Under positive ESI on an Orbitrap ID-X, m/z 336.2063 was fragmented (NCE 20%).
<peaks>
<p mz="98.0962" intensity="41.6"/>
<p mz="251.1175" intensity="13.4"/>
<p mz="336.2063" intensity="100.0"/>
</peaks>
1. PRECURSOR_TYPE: [M+H]+
2. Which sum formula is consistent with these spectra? C21H25N3O
3. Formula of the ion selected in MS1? C21H26N3O+
4. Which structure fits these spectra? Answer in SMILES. c1ccc(OCCn2c(CN3CCCCC3)nc3ccccc32)cc1
